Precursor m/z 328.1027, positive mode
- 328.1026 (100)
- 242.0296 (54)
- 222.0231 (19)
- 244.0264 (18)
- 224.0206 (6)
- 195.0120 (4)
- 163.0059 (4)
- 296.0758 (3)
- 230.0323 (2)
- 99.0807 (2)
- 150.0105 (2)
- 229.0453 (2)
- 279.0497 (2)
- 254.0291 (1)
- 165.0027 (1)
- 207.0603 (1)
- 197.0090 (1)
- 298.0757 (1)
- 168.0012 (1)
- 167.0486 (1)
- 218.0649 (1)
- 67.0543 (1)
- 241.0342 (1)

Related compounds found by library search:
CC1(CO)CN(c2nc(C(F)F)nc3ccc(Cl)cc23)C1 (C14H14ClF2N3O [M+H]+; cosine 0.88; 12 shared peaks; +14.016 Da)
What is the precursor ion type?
[M+H]+
Mass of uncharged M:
327.0950
Elemental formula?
C15H16ClF2N3O
Exercise: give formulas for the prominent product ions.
242.0296 C10H7ClF2N3+, 222.0231 C10H6ClFN3+, 195.0120 C9H5ClFN2+
Q: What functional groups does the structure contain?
methoxy; benzene ring; pyrimidine; aryl chloride
Structure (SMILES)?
COCC1(C)CN(c2nc(C(F)F)nc3ccc(Cl)cc23)C1
Substance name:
6-chloro-2-(difluoromethyl)-4-[3-(methoxymethyl)-3-methylazetidin-1-yl]quinazoline
Which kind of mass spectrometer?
Bruker timsTOF Pro 2
Which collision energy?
stepped 20/40/60 eV
Collision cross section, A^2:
173.4
